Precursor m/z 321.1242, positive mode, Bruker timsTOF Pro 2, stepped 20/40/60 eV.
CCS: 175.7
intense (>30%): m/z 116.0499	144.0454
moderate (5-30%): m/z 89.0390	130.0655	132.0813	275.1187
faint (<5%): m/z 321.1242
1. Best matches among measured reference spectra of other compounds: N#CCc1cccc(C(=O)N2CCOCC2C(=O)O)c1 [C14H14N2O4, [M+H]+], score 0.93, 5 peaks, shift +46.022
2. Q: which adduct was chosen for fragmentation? [M+H]+
3. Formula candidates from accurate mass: C17H21O4P (-2.6 ppm), C19H16N2O3 (+2.6 ppm), C11H21ClN6OS (-5.3 ppm), C8H18F2N4O7 (+8.0 ppm), C9H17ClF4N6 (+9.3 ppm); 58 CHNOPSFCl formulas within 10 ppm
4. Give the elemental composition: C19H16N2O3
5. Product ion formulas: 144.0454 C9H6NO+; 132.0813 C9H10N+; 116.0499 C8H6N+
6. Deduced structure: N#CCc1cccc(C(=O)N2Cc3ccccc3CC2C(=O)O)c1
